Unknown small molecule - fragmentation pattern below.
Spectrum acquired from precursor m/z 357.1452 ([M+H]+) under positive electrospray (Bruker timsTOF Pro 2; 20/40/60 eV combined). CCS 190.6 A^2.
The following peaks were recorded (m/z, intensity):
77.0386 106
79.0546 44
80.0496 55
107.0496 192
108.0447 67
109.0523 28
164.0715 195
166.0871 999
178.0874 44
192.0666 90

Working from [M+H]+: M = 357.1452 - 1.0073 = 356.1379 Da.
Tolerance 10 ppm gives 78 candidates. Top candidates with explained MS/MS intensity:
C12H20N8O3S 0.0 ppm, 100%
C16H21FN2O6 -1.2 ppm, 100%
C19H20N2O5 +2.0 ppm, 100%
C14H21ClN6O3 +4.4 ppm, 100%
Coverage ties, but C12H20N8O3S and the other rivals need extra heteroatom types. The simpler C19H20N2O5 is right (+2.0 ppm; RDBE 11).
Reading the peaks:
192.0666 C10H10NO3+, loss of C9H11NO2
178.0874 C10H12NO2+, loss of C9H9NO3
166.0871 C9H12NO2+, loss of C10H9NO3
164.0715 C9H10NO2+, loss of C10H11NO3
108.0447 C6H6NO+, loss of C13H15NO4
107.0496 C7H7O+, loss of C12H14N2O4
80.0496 C5H6N+, loss of C14H15NO5
79.0546 C6H7+, loss of C13H14N2O5
77.0386 C6H5+, loss of C13H16N2O5; phenyl
Explained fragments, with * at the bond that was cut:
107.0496 *COc1ccccc1
79.0546 *c1ccccc1
77.0386 *c1ccccc1
Final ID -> c1(NC(=O)CNC(=O)COc2ccccc2)ccc2c(c1)OCCCO2 | C19H20N2O5
